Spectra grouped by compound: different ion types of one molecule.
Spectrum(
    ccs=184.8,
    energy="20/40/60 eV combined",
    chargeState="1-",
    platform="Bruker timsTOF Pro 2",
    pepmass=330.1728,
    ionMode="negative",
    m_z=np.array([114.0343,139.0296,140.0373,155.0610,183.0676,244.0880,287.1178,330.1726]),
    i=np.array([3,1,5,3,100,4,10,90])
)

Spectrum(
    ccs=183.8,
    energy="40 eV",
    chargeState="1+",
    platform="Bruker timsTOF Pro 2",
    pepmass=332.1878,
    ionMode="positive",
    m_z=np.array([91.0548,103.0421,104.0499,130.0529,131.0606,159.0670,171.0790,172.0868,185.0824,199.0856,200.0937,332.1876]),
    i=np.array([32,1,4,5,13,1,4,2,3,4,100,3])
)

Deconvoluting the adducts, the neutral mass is 331.1801 from 330.1728 as [M-H]-; 331.1805 from 332.1878 as [M+H]+.
What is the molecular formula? C20H21N5. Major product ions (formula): from the [M-H]- precursor, 287.1178 C17H13N5-; 183.0676 C10H7N4-. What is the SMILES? CCCC(Nc1nn2c(C)nnc2c2ccccc12)c1ccccc1. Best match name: 3-methyl-N-(1-phenylbutyl)-[1,2,4]triazolo[3,4-a]phthalazin-6-amine.
